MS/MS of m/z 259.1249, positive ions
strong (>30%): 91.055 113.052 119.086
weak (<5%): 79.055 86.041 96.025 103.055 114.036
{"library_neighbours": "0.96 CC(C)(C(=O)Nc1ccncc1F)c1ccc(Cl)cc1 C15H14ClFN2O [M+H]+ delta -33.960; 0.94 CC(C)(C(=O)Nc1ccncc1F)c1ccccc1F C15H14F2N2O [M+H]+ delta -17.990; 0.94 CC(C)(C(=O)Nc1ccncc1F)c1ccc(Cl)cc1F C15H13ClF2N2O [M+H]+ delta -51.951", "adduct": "[M+H]+", "formula": "C15H15FN2O", "fragments": "113.052 C5H6FN2+", "smiles": "CC(C)(C(=O)Nc1ccncc1F)c1ccccc1", "name": "N-(3-fluoropyridin-4-yl)-2-methyl-2-phenylpropanamide", "instrument": "Bruker timsTOF Pro 2", "collision_energy": "40 eV", "ccs": "159.7"}
